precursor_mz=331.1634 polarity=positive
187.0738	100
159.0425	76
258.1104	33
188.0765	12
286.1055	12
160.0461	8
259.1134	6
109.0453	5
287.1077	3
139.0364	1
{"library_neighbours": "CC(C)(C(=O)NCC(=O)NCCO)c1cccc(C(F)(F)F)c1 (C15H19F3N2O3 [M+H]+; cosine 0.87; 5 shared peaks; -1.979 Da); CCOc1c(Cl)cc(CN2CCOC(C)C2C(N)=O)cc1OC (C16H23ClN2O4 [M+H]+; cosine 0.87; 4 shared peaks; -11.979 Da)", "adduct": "[M+H]+", "formula": "C16H21F3N2O2", "fragments": "286.1055 C14H15F3NO2+, 258.1104 C13H15F3NO+, 187.0738 C10H10F3+, 109.0453 C7H6F+", "smiles": "O=C(NC(C)C(=O)N(C)C)C(C)(C)c1cccc(C(F)(F)F)c1", "instrument": "Bruker timsTOF Pro 2", "collision_energy": "stepped 20/40/60 eV", "ccs": "174.8"}
